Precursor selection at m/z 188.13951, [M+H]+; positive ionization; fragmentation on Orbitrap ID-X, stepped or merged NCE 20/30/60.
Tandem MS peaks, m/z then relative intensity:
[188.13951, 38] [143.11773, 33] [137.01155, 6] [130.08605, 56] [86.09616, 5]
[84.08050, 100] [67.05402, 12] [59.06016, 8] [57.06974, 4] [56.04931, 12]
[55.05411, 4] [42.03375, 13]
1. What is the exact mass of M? 187.1321
2. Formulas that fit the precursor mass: C8H17N3O2 (+0.8 ppm)
3. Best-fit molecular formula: C8H17N3O2
4. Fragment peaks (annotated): 143.11773 C7H15N2O+, 130.08605 C6H12NO2+, 84.08050 C5H10N+, 56.04931 C3H6N+, 42.03375 C2H4N+
5. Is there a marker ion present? 57.06974 = butyl cation
6. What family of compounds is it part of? Organic acids and derivatives > Carboxylic acids and derivatives > Amino acids, peptides, and analogues
7. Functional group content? carboxylic acid, primary amine
8. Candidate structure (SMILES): CC(N)=NCCCCC(N)C(=O)O
